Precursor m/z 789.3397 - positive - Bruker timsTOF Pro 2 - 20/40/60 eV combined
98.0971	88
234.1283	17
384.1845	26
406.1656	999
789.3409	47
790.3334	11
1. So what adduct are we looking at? [2M+Na]+
2. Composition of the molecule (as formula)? C20H22FN5O2
3. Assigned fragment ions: 98.0971 C6H12N+
4. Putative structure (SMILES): C1CCCCC(c2noc(-c3cnn(C)c3)n2)N1C(=O)Cc1ccccc1F
